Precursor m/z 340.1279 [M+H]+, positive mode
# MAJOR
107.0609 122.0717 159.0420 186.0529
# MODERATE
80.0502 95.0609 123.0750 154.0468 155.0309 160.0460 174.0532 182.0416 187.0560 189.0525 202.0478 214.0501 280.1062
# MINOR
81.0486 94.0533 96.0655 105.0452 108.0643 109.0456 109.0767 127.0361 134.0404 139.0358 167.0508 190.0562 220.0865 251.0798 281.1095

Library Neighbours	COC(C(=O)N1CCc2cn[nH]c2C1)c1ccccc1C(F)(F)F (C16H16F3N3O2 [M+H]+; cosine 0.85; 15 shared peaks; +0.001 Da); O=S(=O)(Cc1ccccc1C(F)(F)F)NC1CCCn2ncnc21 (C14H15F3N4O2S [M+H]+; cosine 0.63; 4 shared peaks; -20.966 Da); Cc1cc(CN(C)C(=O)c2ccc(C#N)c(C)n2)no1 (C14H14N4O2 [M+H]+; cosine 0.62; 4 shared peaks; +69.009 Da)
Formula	C16H16F3N3O2
Precursor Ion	C16H17F3N3O2+
Fragments	186.0529 C9H7F3N+, 159.0420 C8H6F3+, 122.0717 C6H8N3+
Smiles	C1c2[nH]cnc2CCN1C(=O)C(OC)c1ccccc1C(F)(F)F
Name	1-{3H,4H,5H,6H,7H-imidazo[4,5-c]pyridin-5-yl}-2-methoxy-2-[2-(trifluoromethyl)phenyl]ethan-1-one
Instrument	Bruker timsTOF Pro 2
Collision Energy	40 eV
Ccs	178.2
